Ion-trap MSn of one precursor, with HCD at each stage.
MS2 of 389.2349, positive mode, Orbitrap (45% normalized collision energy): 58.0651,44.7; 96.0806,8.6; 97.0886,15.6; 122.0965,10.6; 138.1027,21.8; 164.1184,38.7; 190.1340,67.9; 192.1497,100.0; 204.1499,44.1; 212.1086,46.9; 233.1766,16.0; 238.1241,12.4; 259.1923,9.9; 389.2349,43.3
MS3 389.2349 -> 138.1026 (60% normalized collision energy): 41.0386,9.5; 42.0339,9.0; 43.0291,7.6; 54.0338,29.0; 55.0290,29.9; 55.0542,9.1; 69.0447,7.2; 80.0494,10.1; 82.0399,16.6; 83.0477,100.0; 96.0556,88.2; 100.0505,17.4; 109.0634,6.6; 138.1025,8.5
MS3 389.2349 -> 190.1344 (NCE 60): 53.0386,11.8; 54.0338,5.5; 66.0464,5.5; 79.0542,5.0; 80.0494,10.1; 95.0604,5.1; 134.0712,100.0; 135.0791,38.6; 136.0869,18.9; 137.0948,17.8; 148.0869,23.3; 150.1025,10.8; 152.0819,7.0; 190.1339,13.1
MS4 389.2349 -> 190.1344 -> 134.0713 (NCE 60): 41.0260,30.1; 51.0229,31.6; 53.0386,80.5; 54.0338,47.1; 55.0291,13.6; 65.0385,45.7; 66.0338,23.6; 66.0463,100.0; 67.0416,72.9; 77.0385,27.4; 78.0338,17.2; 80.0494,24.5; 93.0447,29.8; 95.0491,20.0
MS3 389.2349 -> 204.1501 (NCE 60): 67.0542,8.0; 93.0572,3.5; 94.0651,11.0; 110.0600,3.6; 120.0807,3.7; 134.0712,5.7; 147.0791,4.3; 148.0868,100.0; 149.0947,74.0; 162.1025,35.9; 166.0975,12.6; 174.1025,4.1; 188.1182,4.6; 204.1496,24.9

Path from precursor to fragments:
C21H30FN4O2+ -(C14H18FNO2)-> C7H12N3+
C21H30FN4O2+ -(C10H14FNO2)-> C11H16N3+ -(C4H8)-> C7H8N3+
Adduct: [M+H]+
Formula: C21H29FN4O2
Smiles: n1nc2n(c1C1CCCN(CC(O)COc3ccccc3F)C1)CCCCC2
